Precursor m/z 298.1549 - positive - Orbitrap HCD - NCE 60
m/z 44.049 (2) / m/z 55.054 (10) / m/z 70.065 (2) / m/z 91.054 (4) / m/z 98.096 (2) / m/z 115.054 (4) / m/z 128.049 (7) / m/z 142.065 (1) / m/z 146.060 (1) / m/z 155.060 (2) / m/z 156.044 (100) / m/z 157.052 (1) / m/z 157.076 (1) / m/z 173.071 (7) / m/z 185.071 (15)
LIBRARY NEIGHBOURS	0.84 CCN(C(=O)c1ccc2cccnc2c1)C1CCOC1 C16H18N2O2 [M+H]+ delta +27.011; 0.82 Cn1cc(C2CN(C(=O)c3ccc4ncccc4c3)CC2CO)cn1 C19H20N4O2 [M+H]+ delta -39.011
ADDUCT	[M+H]+
CANDIDATE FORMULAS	C17H19N3O2 (-0.3 ppm), C9H21ClFN7O (-1.3 ppm), C14H20FN3O3 (-4.2 ppm); 12 CHNOPSFCl formulas within 5 ppm
FORMULA	C17H19N3O2
PRECURSOR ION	C17H20N3O2+
SMILES	CN(CC1CC1)C(=O)Cn1ccc(-c2ccccc2)nc1=O
